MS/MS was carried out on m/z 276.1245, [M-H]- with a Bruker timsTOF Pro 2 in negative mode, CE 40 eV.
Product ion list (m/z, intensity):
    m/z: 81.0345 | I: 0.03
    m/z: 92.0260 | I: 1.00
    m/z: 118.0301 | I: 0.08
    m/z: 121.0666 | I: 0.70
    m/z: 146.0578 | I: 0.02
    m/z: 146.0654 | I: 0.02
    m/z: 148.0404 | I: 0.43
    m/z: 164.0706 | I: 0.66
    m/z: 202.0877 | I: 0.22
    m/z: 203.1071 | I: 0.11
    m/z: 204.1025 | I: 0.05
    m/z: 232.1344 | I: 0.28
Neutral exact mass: 277.1314
Formula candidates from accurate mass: C8H19N7O2S (-1.1 ppm), C15H19NO4 (+1.3 ppm), C10H20ClN5O2 (+4.4 ppm); 14 CHNOPSFCl formulas within 10 ppm
Deduce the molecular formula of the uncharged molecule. C15H19NO4
Contained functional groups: carboxylic acid, amide, benzene ring, pyrrolidine
Annotation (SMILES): CCOc1cccc(C(=O)N2CCC(C)(C(=O)O)C2)c1
